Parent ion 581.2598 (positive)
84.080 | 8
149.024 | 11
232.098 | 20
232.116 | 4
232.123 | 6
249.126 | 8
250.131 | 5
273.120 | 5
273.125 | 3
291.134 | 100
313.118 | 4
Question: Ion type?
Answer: [2M+H]+
Question: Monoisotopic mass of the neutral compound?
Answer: 290.1267
Question: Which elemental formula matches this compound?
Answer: C15H18N2O4
Question: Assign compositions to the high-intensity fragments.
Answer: 291.134 C15H19N2O4+, 232.098 C13H14NO3+, 149.024 C8H5O3+
Question: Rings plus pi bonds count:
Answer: 8
Question: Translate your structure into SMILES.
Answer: CC(=O)NC1CCCN(C(=O)c2ccc(C(=O)O)cc2)C1
Question: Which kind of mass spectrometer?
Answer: Bruker timsTOF Pro 2
Question: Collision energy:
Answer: 20/40/60 eV combined
Question: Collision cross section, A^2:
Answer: 255.5
